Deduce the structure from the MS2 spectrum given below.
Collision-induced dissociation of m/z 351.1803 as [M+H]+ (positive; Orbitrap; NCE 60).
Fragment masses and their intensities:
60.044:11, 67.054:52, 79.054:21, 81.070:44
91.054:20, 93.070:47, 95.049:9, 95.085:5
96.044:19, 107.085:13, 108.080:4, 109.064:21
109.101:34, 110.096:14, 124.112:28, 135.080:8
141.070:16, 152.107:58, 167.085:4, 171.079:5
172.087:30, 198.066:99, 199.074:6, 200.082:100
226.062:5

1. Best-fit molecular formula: C20H22N4O2
2. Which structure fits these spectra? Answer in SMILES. O=C(CC1CC2CCC(C1)N2)Nc1ccc2nc(-c3ccco3)[nH]c2c1
